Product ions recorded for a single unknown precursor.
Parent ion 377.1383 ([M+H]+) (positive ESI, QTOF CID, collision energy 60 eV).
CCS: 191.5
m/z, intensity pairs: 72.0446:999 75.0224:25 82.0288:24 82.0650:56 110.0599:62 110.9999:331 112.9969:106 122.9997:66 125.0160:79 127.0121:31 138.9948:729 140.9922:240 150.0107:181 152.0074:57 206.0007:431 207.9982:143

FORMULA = C18H21ClN4O3
GROUPS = amide; urea; benzene ring; piperidine; aryl chloride
SMILES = CN(C)C(=O)NC1CCN(C(=O)c2cc(-c3cccc(Cl)c3)on2)CC1
NAME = 1-{1-[5-(3-chlorophenyl)-1,2-oxazole-3-carbonyl]piperidin-4-yl}-3,3-dimethylurea
